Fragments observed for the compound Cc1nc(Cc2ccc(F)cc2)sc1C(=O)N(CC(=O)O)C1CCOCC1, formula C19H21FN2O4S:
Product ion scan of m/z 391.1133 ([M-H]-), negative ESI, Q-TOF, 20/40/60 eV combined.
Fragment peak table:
{"peaks": [
  {"mz": 70.995, "intensity": 13},
  {"mz": 206.044, "intensity": 18},
  {"mz": 212.075, "intensity": 5},
  {"mz": 238.078, "intensity": 5},
  {"mz": 246.039, "intensity": 8},
  {"mz": 262.058, "intensity": 24},
  {"mz": 347.123, "intensity": 100},
  {"mz": 391.114, "intensity": 36}
]}
CCS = 204.6
